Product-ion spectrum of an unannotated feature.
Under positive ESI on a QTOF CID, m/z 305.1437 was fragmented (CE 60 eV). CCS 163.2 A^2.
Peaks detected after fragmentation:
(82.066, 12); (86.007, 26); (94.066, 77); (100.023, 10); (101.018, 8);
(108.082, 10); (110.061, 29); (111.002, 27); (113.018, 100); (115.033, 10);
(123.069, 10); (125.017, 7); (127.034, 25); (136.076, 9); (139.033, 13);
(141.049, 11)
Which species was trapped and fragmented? [M+H]+
Elemental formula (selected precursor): C15H21N4OS+
Determine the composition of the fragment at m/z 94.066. C6H8N+
Anyone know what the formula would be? C15H20N4OS
Total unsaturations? 8
What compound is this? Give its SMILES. c1cnc(N2CCCN(Cc3ccn(C)c(=O)c3)CC2)s1
